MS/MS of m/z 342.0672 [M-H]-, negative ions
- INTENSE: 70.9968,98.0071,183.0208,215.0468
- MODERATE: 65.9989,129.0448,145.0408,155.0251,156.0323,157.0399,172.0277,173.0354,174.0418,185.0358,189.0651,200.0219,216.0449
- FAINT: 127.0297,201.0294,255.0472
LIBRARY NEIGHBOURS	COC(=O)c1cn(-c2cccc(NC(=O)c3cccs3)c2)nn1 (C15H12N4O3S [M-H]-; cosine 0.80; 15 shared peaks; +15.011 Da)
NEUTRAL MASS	343.0739
FORMULA	C15H13N5O3S
GROUPS	ester, amide, methoxy, benzene ring, thiazole
NAME	methyl 1-[3-(4-methyl-1,3-thiazole-5-amido)phenyl]-1H-1,2,3-triazole-4-carboxylate
SMILES	COC(=O)c1cn(-c2cccc(NC(=O)c3scnc3C)c2)nn1
INSTRUMENT	Bruker timsTOF Pro 2
COLLISION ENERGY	40 eV
CCS	183.7
